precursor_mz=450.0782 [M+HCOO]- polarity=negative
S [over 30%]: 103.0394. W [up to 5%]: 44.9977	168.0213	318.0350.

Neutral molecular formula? C20H20ClNO4S. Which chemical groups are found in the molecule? amide, alcohol, benzene ring, furan, thiophene, aryl chloride. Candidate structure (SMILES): CC(C)(Oc1ccc(Cl)cc1)C(=O)NCC(O)c1ccc(-c2ccsc2)o1. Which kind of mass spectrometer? Orbitrap ID-X. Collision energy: NCE 20.
